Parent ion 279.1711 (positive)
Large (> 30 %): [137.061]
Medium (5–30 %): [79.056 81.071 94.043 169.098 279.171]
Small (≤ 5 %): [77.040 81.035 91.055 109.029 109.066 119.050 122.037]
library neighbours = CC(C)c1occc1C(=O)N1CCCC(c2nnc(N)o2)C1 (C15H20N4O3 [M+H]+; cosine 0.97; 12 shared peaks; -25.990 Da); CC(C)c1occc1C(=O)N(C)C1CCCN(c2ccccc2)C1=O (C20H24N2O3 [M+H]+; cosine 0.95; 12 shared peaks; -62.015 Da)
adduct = [M+H]+
candidate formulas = C8H22N8OS (+0.3 ppm), C15H22N2O3 (+2.8 ppm), C10H23ClN6O (+5.9 ppm); 13 CHNOPSFCl formulas within 10 ppm
formula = C15H22N2O3
fragments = 169.098 C8H13N2O2+, 137.061 C8H9O2+, 122.037 C7H6O2+, 109.066 C7H9O+, 94.043 C6H6O+, 91.055 C7H7+, 81.071 C6H9+, 79.056 C6H7+
smiles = CC(C)c1occc1C(=O)N1CCC(C(=O)N(C)C)C1
instrument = Bruker timsTOF Pro 2
collision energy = stepped 20/40/60 eV
ccs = 163.3
